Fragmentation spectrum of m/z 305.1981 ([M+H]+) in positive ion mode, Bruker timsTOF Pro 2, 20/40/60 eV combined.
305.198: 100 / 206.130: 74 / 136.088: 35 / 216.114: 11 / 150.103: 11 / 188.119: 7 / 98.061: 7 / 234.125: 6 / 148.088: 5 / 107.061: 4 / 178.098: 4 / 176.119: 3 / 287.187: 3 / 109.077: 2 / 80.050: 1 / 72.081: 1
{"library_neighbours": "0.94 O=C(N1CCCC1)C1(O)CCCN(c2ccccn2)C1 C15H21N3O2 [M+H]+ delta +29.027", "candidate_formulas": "C13H25FN4O3 (-0.8 ppm), C14H29N2O3P (-2.5 ppm), C16H24N4O2 (+3.0 ppm); 13 CHNOPSFCl formulas within 10 ppm", "formula": "C16H24N4O2", "fragments": "216.114 C12H14N3O+, 206.130 C11H16N3O+, 136.088 C7H10N3+", "smiles": "Cc1cnc(N2CCCC(O)(C(=O)N3CCCC3)C2)nc1C"}
